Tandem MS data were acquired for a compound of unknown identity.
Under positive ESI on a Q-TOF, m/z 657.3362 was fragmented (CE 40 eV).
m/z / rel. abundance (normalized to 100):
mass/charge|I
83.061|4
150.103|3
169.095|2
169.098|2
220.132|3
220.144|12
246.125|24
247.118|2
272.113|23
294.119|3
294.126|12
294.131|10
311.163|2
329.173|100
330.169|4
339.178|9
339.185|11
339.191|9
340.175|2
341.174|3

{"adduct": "[2M+H]+", "formula": "C16H20N6O2", "smiles": "Cn1ccnc1C1C(C(=O)Nc2cn[nH]c2)CCC(=O)N1C1CC1"}
